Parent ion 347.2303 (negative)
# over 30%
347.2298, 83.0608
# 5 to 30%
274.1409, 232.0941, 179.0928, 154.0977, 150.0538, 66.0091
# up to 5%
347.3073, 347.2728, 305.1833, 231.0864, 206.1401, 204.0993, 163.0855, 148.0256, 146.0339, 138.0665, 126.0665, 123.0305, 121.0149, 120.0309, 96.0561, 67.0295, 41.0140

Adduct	[M-H]-
Formula	C16H28N8O
Smiles	N#CN(CC(=O)N(CC)CC)c1nc(NC(C)C)nc(NC(C)C)n1
Instrument	Orbitrap ID-X
Collision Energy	stepped or merged NCE 20/45/60
